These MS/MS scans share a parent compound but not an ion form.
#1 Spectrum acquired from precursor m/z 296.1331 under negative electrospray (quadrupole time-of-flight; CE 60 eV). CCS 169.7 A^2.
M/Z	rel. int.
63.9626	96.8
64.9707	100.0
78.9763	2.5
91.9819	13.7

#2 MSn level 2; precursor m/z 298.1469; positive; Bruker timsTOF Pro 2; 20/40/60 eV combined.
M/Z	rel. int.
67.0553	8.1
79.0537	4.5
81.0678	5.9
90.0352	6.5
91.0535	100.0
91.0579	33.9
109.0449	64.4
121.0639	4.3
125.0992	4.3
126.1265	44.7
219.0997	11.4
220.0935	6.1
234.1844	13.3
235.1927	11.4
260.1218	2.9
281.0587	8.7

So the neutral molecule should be 297.1404 from 296.1331 as [M-H]-, 297.1396 from 298.1469 as [M+H]+.
{"formula": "C15H23NO3S", "fragments": "from the [M-H]- precursor, 91.9819 CH2NO2S-, 64.9707 HO2S-, 63.9626 O2S-", "smiles": "O=S(=O)(Cc1ccccc1)NCC1(CCO)CCCC1"}
